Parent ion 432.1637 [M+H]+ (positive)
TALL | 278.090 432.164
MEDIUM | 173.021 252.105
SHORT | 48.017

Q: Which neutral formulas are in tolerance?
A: C16H34NO6PS2 (-0.2 ppm), C21H20F3N5O2 (-1.1 ppm), C17H30N5O2PS2 (-3.3 ppm); 86 CHNOPSFCl formulas within 5 ppm
Q: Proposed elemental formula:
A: C21H20F3N5O2
Q: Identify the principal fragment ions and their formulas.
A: 278.090 C14H11F3N3+; 173.021 C8H4F3O+
Q: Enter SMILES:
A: FC(F)(F)c1ccccc1C(=O)Nc1cc(C2CC2)nn1-c1nc(=O)cc(C(C)C)[nH]1
Q: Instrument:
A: Orbitrap ID-X
Q: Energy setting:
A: NCE 20
